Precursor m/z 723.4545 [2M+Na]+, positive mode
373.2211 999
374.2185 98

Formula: C18H30N4O3
Instrument: Bruker timsTOF Pro 2
Collision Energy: 20 eV
Ccs: 284.6
